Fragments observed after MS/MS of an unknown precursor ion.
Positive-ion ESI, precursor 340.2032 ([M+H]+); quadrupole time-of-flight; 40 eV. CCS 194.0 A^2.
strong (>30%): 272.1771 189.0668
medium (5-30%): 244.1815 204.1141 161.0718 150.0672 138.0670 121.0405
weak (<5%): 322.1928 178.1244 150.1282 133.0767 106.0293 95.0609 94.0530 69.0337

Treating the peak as [M+H]+ leaves a neutral of 340.2032 - 1.0073 = 339.1959 Da.
Even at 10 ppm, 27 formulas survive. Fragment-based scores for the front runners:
C12H27ClFN7O +2.8 ppm, 72%
C11H27FN7O2P +3.3 ppm, 89%
C20H25N3O2 +3.7 ppm, 100%
C15H26ClN7 +6.2 ppm, 97%
A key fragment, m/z 322.1928, matches C20H24N3O+ derived from C20H25N3O2 and has no counterpart in C15H26ClN7.
We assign C20H25N3O2, which fits the MS/MS peaks best (+3.7 ppm; RDBE = 10).
Main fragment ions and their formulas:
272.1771 C16H22N3O+, loss of C4H4O
244.1815 C15H22N3+, loss of C5H4O2
204.1141 C11H14N3O+, loss of C9H12O
189.0668 C10H9N2O2+, loss of C10H17N
161.0718 C9H9N2O+, loss of C11H17NO
150.0672 C7H8N3O+, loss of C13H18O
121.0405 C6H5N2O+, loss of C14H21NO
These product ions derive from O=C(Nc1cc(C(=O)N2CC(C3CC3)CC2C2CC2)ccn1)C1CC1, molecular formula C20H25N3O2.
